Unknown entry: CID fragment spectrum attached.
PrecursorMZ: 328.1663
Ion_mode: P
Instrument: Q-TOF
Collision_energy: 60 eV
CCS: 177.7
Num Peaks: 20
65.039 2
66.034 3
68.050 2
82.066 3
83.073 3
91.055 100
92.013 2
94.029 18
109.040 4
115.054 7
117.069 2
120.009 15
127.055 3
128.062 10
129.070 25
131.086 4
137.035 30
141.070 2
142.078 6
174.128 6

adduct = [M+H]+
neutral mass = 327.1583
precursor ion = C18H22N3O3+
diagnostic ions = 91.055 = benzyl/tropylium
formula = C18H21N3O3
rdbe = 10
smiles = NC(=O)c1c[nH]c(C(=O)N2CCCC2(CO)Cc2ccccc2)c1
